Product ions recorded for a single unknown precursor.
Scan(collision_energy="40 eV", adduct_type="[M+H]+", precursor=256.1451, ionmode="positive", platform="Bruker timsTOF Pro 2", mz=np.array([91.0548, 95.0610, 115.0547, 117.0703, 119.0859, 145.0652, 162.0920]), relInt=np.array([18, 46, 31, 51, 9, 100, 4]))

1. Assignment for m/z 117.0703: C9H9+
2. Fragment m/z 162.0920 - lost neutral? C5H6N2
3. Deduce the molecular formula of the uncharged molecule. C15H17N3O
4. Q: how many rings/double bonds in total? 9
5. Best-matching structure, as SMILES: CC(NC(=O)c1ccc2c(c1)CCC2)c1ncc[nH]1
